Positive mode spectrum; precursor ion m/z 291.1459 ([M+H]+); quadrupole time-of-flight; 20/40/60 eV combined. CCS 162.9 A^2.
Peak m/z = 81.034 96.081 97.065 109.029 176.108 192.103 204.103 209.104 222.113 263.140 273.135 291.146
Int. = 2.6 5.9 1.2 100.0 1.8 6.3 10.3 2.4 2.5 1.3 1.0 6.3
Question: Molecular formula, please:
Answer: C14H18N4O3
Question: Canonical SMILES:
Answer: Cc1ccoc1C(=O)N1CCCC(O)(Cn2ccnn2)C1
Question: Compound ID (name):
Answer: 1-(3-methylfuran-2-carbonyl)-3-[(1H-1,2,3-triazol-1-yl)methyl]piperidin-3-ol
